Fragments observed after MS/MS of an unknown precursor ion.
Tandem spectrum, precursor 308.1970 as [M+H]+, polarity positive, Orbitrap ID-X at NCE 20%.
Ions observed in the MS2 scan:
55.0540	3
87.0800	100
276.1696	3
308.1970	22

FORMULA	C16H25N3O3
SMILES	COCC(C)(C)C(=O)N1CCCC(c2noc(C3CC3)n2)C1
